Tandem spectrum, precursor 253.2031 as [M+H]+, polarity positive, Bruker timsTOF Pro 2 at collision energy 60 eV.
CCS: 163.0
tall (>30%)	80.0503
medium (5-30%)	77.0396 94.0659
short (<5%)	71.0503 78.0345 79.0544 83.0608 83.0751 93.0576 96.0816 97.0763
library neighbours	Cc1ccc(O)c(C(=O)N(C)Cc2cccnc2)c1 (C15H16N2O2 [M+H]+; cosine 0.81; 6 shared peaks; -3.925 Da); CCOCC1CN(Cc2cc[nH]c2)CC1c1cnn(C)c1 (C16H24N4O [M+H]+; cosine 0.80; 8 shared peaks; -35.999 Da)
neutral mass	252.1950
formula	C13H24N4O
smiles	CCC(NCc1cn(C(C)C)nn1)C1CCCO1
